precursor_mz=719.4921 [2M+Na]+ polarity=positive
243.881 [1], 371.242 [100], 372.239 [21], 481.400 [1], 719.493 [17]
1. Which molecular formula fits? C19H32N4O2
2. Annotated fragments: 371.242 C19H32N4NaO2+
3. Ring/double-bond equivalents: 6
4. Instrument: Bruker timsTOF Pro 2
5. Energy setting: 20 eV
6. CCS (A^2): 281.6
